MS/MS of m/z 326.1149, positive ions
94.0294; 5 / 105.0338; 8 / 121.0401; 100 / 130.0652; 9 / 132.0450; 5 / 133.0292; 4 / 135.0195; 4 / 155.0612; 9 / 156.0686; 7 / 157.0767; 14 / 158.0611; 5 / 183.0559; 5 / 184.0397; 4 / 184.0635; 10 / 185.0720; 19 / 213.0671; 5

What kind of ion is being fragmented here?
[M+H]+
Formulas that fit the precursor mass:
C17H15N3O4 (+4.2 ppm), C9H19N5O6S (+6.2 ppm), C10H12FN9O3 (+9.0 ppm), C7H16F5N7S (-9.8 ppm); 56 CHNOPSFCl formulas within 10 ppm
Neutral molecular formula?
C17H15N3O4
Can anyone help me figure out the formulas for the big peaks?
130.0652 C9H8N+; 121.0401 C6H5N2O+; 105.0338 C7H5O+
Class-specific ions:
105.0338 = benzoyl
Substructures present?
amide; benzene ring; furan
Structure, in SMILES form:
c1c(OCc2nc(-c3ccoc3)no2)cccc1C(=O)NC1CC1
Instrument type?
Bruker timsTOF Pro 2
Collision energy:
40 eV
Collision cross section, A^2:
173.7
